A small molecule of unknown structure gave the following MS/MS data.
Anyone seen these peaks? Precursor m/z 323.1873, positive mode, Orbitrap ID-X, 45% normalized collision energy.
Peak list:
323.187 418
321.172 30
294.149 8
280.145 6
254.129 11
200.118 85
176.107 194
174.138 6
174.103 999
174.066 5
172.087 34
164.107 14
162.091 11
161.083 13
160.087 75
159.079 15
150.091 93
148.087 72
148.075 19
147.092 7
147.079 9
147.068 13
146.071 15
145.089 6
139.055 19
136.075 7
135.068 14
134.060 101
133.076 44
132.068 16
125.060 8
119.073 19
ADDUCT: [M+H]+
FORMULA: C19H22N4O
SMILES: COc1cccc(N2CCN(c3nc4ccccc4n3C)CC2)c1
